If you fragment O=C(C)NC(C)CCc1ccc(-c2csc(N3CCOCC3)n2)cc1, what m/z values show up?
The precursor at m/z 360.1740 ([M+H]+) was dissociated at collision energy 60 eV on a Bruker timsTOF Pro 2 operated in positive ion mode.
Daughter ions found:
259.090  100%
147.027  92%
202.058  54%
115.054  54%
201.050  45%
215.064  38%
229.079  25%
174.038  24%
214.055  15%
189.052  14%
188.053  14%
86.060  12%
Ion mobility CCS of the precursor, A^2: 182.4
